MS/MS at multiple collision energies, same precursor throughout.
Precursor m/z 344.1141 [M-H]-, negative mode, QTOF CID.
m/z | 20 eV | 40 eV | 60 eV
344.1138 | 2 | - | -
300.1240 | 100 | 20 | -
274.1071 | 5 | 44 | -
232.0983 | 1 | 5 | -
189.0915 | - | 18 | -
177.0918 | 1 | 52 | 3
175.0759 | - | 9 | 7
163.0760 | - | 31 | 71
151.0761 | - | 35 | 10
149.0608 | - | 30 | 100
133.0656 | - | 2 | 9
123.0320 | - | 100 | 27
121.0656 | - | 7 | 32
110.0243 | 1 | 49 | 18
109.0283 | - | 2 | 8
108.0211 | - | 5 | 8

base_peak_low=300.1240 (C17H18NO4-); base_peak_high=149.0608 (C9H9O2-)
Fragments: 300.1240 C17H18NO4-, 274.1071 C15H16NO4-, 189.0915 C12H13O2-, 177.0918 C11H13O2-, 163.0760 C10H11O2-, 151.0761 C9H11O2-, 149.0608 C9H9O2-, 121.0656 C8H9O-
Formula: C18H19NO6
Smiles: CC(C)(CNC(=O)c1ccc(C(=O)O)o1)c1ccc2c(c1)OCCO2
